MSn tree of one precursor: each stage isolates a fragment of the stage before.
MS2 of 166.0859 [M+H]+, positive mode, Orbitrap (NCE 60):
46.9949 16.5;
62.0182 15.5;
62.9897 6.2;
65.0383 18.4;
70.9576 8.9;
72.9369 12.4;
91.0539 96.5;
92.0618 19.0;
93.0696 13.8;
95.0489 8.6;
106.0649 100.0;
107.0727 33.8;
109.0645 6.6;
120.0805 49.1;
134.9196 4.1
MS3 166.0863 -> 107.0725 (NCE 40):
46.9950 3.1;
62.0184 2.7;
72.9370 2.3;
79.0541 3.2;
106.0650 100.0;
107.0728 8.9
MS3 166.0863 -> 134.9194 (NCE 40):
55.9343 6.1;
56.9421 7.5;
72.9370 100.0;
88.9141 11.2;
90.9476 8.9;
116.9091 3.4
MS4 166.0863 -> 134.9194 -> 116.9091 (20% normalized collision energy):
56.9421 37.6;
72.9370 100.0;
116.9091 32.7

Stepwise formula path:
C9H12NO2+ -(C2H3O2)-> C7H9N+
Formula: C9H11NO2
Smiles: C(Nc1ccc(C)cc1)C(=O)O
Name: p-Tolylamino-acetic acid
